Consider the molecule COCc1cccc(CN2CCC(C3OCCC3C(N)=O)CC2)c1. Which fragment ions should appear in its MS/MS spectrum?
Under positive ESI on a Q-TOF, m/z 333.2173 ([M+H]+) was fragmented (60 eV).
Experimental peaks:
mz:77.0389 | intensity:0.833 | id:C6H5+
mz:79.0557 | intensity:0.249 | id:C6H7+
mz:103.0552 | intensity:0.223 | id:C8H7+
mz:105.0701 | intensity:1.000 | id:C8H9+
mz:106.0627 | intensity:0.289
mz:122.0979 | intensity:0.149 | id:C8H12N+
CCS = 264.5
